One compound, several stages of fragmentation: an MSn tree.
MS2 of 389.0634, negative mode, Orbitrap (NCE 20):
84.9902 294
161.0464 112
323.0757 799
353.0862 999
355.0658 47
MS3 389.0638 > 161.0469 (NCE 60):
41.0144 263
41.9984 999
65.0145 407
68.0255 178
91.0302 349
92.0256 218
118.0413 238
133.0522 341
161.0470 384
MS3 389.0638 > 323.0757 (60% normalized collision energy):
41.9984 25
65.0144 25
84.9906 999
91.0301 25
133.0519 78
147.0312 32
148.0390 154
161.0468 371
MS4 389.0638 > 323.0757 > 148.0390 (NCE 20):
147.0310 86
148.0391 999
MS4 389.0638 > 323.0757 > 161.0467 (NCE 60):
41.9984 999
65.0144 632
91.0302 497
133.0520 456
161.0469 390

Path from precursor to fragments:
C15H13ClF3N4O3- -(C8H8ClF3O2)-> C7H5N4O-
C15H13ClF3N4O3- -(CH3ClO)-> C14H10F3N4O2- -(C8H6F3O)-> C6H4N4O-
C15H13ClF3N4O3- -(CH3ClO)-> C14H10F3N4O2- -(C7H5F3O)-> C7H5N4O-
1. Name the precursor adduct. [M+Cl]-
2. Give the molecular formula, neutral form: C15H13F3N4O3
3. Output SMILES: FC(F)(F)Oc1ccccc1C(CO)Nc1ncnc2onc(C)c12
